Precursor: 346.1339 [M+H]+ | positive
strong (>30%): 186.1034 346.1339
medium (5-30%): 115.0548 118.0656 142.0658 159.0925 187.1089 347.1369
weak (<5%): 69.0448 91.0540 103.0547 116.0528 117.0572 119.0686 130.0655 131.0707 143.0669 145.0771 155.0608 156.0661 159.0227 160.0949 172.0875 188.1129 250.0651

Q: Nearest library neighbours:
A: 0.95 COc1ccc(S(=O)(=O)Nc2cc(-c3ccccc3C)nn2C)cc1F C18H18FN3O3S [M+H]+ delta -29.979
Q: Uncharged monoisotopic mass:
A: 345.1259
Q: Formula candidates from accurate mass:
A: C16H19N5O2S (+2.0 ppm), C15H21ClF5N (-4.8 ppm), C23H20ClN (-5.2 ppm), C9H19F3N7O2P (-6.9 ppm), C15H18F3N3O3 (-9.9 ppm); 67 CHNOPSFCl formulas within 10 ppm
Q: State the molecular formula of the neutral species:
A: C16H19N5O2S
Q: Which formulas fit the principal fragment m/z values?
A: 250.0651 C11H12N3O2S+; 186.1034 C11H12N3+; 172.0875 C10H10N3+; 159.0925 C10H11N2+; 142.0658 C10H8N+
Q: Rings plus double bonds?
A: 10
Q: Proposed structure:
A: CCn1cc(S(=O)(=O)Nc2cc(-c3ccccc3C)nn2C)cn1
Q: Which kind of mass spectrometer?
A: Bruker timsTOF Pro 2
Q: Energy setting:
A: 20/40/60 eV combined
Q: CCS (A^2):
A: 183.9
